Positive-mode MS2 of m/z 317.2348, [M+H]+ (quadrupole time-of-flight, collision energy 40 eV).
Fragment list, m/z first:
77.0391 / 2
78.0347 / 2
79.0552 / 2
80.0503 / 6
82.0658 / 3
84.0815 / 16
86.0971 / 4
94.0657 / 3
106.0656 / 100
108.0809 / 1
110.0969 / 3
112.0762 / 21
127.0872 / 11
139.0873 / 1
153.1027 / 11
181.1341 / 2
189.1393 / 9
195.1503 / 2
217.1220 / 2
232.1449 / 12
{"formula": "C18H28N4O", "smiles": "C=C(C)CN(C)C(=O)NC1CCN(C(C)c2ccncc2)CC1"}
